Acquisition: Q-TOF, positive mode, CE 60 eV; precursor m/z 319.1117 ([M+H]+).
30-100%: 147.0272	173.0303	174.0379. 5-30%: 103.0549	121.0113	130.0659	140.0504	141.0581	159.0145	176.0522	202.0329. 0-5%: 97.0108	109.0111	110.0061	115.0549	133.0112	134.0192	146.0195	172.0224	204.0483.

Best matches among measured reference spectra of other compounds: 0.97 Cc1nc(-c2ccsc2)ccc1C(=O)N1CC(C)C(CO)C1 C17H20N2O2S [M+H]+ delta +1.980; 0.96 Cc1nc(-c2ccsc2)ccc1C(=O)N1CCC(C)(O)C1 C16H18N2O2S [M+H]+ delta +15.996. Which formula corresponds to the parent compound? C16H18N2O3S. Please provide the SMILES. s1ccc(-c2ccc(C(=O)N3CC(O)CC3CO)c(C)n2)c1. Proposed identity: (3S,5S)-5-(hydroxymethyl)-1-[2-methyl-6-(thiophen-3-yl)pyridine-3-carbonyl]pyrrolidin-3-ol.
